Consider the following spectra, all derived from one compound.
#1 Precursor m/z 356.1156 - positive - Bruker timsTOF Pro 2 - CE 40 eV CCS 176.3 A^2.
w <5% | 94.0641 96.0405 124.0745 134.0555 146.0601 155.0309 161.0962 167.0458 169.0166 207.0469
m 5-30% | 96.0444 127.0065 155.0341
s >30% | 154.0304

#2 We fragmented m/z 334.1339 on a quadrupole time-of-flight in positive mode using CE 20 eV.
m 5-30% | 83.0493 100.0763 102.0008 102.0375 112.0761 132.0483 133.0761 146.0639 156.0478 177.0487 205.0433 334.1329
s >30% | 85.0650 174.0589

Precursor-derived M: 333.1264 from 356.1156 as [M+Na]+, 333.1266 from 334.1339 as [M+H]+.
Identify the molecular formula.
C15H19N5O2S
Main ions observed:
from the [M+H]+ precursor, 174.0589 C7H12NO2S+, 146.0639 C6H12NOS+, 102.0375 C4H8NS+, 100.0763 C5H10NO+, 85.0650 C5H9O+
SMILES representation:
Cc1ccccc1-n1nnnc1SCC(=O)NCC1CCCO1
What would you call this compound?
2-{[1-(2-methylphenyl)-1H-1,2,3,4-tetrazol-5-yl]sulfanyl}-N-[(oxolan-2-yl)methyl]acetamide
